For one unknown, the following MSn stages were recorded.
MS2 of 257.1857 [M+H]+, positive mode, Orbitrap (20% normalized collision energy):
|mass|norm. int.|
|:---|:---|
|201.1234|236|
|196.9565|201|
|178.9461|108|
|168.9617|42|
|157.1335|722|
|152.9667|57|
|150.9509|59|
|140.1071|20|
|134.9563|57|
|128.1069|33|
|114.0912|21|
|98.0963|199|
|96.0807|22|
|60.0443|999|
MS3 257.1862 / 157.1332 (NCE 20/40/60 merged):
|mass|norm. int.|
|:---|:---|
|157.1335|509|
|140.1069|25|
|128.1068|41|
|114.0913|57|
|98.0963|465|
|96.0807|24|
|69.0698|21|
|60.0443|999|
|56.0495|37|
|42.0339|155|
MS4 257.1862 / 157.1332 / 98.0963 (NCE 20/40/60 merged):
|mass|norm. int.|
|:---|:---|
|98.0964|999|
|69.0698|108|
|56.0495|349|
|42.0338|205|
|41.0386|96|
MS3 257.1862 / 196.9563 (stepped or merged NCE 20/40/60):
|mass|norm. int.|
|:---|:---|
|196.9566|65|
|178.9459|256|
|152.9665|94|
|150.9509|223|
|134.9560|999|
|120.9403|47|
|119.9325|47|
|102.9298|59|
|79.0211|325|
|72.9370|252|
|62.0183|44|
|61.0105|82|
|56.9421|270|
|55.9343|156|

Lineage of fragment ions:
C13H25N2O3+, minus C5H8O2 gives C8H17N2O+, minus C2H5NO gives C6H12N+
Formula	C13H24N2O3
Smiles	CC(C)(C)OC(=O)N1CCC2(CC1)CC(N)CO2
